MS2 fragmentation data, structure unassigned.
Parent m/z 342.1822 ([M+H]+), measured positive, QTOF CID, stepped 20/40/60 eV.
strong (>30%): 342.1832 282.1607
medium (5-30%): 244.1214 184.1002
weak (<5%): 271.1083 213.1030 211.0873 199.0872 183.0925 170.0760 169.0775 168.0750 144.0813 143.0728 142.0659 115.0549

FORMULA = C19H23N3O3
SMILES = Cc1nn(-c2ccc(C(=O)NC3CC3C)cc2)c(C)c1CCC(=O)O
